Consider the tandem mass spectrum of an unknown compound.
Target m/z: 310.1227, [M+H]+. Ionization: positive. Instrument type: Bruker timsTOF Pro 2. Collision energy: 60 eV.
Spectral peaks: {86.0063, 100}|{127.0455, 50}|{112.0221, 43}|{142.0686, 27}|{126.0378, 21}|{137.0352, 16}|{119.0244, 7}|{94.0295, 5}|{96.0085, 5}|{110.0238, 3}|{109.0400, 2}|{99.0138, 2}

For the [M+H]+ case the neutral comes to 310.1227 - 1.0073 = 309.1154 Da.
With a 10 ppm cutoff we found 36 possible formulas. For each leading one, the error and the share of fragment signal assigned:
C11H20FN3O4S -1.4 ppm, 92%
C14H19N3O3S +2.3 ppm, 100%
C12H24NO4PS -3.0 ppm, 91%
C9H20ClN7OS +5.1 ppm, 98%
C8H20N7O2PS +5.6 ppm, 98%
best_formula=C14H19N3O3S ppm_error=+2.3 rdbe=7
What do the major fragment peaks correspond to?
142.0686 C7H12NS+, loss of C7H8N2O3
137.0352 C6H5N2O2+, loss of C8H15NOS
127.0455 C6H9NS+, loss of C8H11N2O3
126.0378 C6H8NS+, loss of C8H12N2O3
119.0244 C6H3N2O+, loss of C8H17NO2S
96.0085 C4H2NO2+, loss of C10H18N2OS
94.0295 C5H4NO+, loss of C9H16N2O2S
86.0063 C3H4NS+, loss of C11H16N2O3
The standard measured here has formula C14H19N3O3S and structure COC(=O)C1=C(C)NC(=O)NC1c1cnc(C(C)(C)C)s1.
